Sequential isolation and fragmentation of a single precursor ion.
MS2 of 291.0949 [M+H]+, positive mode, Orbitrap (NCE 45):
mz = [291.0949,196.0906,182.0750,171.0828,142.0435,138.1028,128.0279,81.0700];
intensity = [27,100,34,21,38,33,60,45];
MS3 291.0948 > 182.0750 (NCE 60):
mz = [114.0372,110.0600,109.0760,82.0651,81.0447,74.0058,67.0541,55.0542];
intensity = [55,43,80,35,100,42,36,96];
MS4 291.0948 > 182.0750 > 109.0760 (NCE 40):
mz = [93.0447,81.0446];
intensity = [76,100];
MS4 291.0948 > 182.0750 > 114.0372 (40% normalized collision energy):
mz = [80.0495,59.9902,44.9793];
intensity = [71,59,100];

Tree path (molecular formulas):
C10H19N4O2S2+ -(C2H7NO2S)-> C8H12N3S+ -(C2H3NS)-> C6H9N2+
C10H19N4O2S2+ -(C2H7NO2S)-> C8H12N3S+ -(C3H4N2)-> C5H8NS+
1. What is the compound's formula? C10H18N4O2S2
2. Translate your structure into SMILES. Cc1nsc(N2CCCCC2CNS(C)(=O)=O)n1
